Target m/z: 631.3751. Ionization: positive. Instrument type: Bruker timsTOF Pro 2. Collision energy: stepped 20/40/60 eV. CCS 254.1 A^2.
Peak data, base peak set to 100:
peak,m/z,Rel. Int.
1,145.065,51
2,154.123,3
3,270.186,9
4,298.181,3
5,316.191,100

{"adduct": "[2M+H]+", "formula": "C19H25NO3", "precursor_ion": "C38H51N2O6+", "smiles": "CC(C)(C(=O)O)C1CCCN(C(=O)c2cccc(C3CC3)c2)C1"}
